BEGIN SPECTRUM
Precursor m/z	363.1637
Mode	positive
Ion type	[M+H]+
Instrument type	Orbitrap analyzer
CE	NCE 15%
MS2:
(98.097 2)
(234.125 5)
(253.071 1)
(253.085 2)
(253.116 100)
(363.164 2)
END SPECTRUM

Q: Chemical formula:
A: C18H20F2N4O2
Q: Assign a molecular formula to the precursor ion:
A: C18H21F2N4O2+
Q: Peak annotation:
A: 253.116 C13H15F2N2O+; 234.125 C12H16N3O2+
Q: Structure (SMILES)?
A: Cc1cnc(OCC2CCCN(C(=O)Nc3c(F)cccc3F)C2)nc1
Q: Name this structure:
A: N-(2,6-Difluorophenyl)-3-[(5-methylpyrimidin-2-yl)oxymethyl]piperidine-1-carboxamide
